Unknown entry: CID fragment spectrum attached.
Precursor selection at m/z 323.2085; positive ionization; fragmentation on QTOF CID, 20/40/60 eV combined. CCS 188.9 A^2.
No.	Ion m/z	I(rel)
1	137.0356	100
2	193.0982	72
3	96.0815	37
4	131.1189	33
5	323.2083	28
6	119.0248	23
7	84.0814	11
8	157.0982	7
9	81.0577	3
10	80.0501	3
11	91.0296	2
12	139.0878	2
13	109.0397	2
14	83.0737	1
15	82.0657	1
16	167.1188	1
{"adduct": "[M+H]+", "neutral_mass": "322.2005", "precursor_ion": "C16H27N4O3+", "formula": "C16H26N4O3", "groups": "alcohol, tertiary amine, urea, pyridine, pyrrolidine", "smiles": "N1(C)CCC(O)(CNC(=O)Nc2ccc(OCC(C)C)nc2)C1"}
